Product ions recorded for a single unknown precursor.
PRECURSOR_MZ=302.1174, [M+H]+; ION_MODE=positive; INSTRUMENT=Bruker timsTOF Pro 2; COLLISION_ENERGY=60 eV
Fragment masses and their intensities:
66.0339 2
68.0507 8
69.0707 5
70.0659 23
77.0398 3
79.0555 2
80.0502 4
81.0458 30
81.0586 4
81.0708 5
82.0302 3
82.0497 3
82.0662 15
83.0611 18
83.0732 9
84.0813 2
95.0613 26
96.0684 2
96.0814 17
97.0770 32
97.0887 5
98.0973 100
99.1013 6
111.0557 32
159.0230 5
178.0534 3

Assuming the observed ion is [M+H]+, M is 302.1174 - 1.0073 = 301.1101 Da.
Taking C12H19N3O4S from the 43 candidates at 10 ppm (+1.6 ppm error, RDBE 5).
So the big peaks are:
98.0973 C6H12N+, loss of C6H8N2O4S
97.0770 C5H9N2+, loss of C7H11NO4S
96.0814 C6H10N+, loss of C6H10N2O4S
95.0613 C5H7N2+, loss of C7H13NO4S
83.0611 C4H7N2+, loss of C8H13NO4S
81.0458 C4H5N2+, loss of C8H15NO4S
70.0659 C4H8N+, loss of C8H12N2O4S
Pieces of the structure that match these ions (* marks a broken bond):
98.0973 *C1C(C)CCCN1*
97.0770 *c1c(C)cnn1C
96.0814 *C1C(C)CCCN1*
95.0613 *c1c(C)cnn1C
Conclusion: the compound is Cc1cnn(C)c1S(=O)(=O)N1CCCC(C)C1C(=O)O, formula C12H19N3O4S.
